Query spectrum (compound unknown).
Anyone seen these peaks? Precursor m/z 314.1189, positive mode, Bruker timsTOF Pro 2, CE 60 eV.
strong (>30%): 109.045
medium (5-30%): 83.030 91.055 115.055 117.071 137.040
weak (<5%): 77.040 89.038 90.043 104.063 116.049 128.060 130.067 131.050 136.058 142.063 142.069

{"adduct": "[M+H]+", "neutral_mass": "313.1114", "formula": "C18H16FNO3", "rdbe": "11", "groups": "carboxylic acid, amide, benzene ring", "smiles": "O=C(O)c1ccc2c(c1)CCN(C(=O)c1ccc(CF)cc1)C2", "name": "2-[4-(fluoromethyl)benzoyl]-1,2,3,4-tetrahydroisoquinoline-6-carboxylic acid"}
